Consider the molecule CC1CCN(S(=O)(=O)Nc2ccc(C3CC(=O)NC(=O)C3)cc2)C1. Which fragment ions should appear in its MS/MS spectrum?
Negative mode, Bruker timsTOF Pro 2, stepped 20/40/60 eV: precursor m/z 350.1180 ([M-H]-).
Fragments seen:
tall (30-100%) | 350.119,202.075,117.058
medium (5-30%) | 201.067,160.064
short (0-5%) | 116.051,265.029,308.108,115.043,159.056,265.101,143.037
